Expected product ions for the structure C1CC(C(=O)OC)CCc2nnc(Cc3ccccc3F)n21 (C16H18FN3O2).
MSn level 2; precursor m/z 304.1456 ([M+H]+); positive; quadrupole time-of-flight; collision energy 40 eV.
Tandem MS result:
**DOMINANT [>30%]** 244.125 [C14H15FN3+]
**INTERMEDIATE [5-30%]** 109.046 [C7H6F+], 148.088, 190.079 [C10H9FN3+], 272.120 [C15H15FN3O+], 304.146 [C16H19FN3O2+]
**MINOR [<5%]** 92.050, 94.066, 109.077, 133.064, 136.057, 204.094 [C11H11FN3+], 216.094 [C12H11FN3+], 228.094 [C13H11FN3+], 229.100, 242.109 [C14H13FN3+]
CCS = 168.0
